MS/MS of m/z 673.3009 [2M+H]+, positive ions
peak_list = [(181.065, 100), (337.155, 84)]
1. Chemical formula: C20H20N2O3
2. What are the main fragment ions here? 337.155 C20H21N2O3+; 181.065 C13H9O+
3. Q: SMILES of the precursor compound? NC(=O)C1CCN(C(=O)C2c3ccccc3Oc3ccccc32)CC1
4. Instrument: Bruker timsTOF Pro 2
5. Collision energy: 20/40/60 eV combined
6. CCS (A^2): 256.2
